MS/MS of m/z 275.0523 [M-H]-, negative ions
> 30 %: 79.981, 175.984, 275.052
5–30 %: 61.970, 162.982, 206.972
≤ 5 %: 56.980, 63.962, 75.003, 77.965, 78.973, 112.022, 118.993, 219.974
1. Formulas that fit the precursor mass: C8H18FO5PS (-0.3 ppm), C15H10F2O3 (-0.8 ppm), C10H16N2O3S2 (-2.4 ppm), C18H9FO2 (+3.3 ppm); 26 CHNOPSFCl formulas within 5 ppm
2. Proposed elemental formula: C10H16N2O3S2
3. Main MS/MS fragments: 175.984 C5H6NO2S2-, 79.981 H2NO2S-, 77.965 NO2S-, 63.962 O2S-, 61.970 NOS-
4. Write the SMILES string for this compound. CCC(C)NC(=O)c1cc(S(N)(=O)=O)c(C)s1
5. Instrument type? Orbitrap ID-X
6. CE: merged NCE 20/30/60
